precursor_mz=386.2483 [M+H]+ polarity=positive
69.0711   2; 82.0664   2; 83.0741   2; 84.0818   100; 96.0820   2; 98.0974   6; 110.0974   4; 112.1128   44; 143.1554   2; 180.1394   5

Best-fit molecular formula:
C19H35N3O3S
Informative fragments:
84.0818 = tetrahydropyridinium (piperidine type)
Candidate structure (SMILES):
CN1CCC(CN(C)S(=O)(=O)C2CCCN(C(=O)C3CCCC3)C2)CC1
Record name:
1-cyclopentanecarbonyl-N-methyl-N-[(1-methylpiperidin-4-yl)methyl]piperidine-3-sulfonamide
Instrument:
Bruker timsTOF Pro 2
Energy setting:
60 eV
CCS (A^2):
185.6
